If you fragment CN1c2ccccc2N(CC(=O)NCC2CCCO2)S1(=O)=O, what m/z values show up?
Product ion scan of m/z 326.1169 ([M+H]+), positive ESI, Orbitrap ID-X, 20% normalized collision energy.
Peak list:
strong (>30%): 133.0755
medium (5-30%): 85.0643 102.0908 326.1165
weak (<5%): 130.0859 197.0375 242.0592
